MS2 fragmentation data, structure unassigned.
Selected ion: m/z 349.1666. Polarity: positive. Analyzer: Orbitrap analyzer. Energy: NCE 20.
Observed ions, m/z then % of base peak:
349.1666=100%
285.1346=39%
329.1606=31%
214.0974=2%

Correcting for [M+H]+, the parent compound comes out at 349.1666 - 1.0073 = 348.1593 Da.
Formula: C17H21FN4O3, -1.3 ppm, RDBE 9 (one of 31 candidates at 5 ppm).
Diagnostic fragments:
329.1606 C17H21N4O3+, loss of hydrogen fluoride (FH)
285.1346 C15H17N4O2+, loss of C2H5FO
Structural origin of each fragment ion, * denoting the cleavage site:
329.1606 *CCOC(=O)N1CCC(Cc2nc(-c3cccc(C)n3)no2)CC1
285.1346 *C(=O)N1CCC(Cc2nc(-c3cccc(C)n3)no2)CC1
The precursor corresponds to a C17H21FN4O3 species with structure Cc1cccc(-c2noc(CC3CCN(C(=O)OCCF)CC3)n2)n1.
